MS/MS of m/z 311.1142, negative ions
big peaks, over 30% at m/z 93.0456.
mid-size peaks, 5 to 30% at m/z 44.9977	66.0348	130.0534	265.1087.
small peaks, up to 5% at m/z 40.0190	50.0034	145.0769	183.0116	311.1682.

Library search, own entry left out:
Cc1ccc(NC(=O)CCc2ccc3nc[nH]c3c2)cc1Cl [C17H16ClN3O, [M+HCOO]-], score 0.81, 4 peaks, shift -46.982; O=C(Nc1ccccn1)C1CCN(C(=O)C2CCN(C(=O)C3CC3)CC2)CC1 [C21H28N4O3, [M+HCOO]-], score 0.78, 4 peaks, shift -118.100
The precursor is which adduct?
[M+HCOO]-
Which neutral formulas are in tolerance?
C15H22S2 (-1.1 ppm), C10H14F4N4 (+2.0 ppm), C15H14N4O (-2.9 ppm), C12H20F2O2S (+3.0 ppm); 10 CHNOPSFCl formulas within 5 ppm
Which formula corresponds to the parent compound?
C15H14N4O
Compound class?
N-alkylindoles
Detected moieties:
urea, benzene ring, pyridine, indole
Report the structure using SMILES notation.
Cn1ccc2cc(NC(=O)Nc3cccnc3)ccc21
Instrument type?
Orbitrap ID-X, MSn scans merged into one pseudo-MS2
Energy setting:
stepped or merged NCE 15/20/40/60
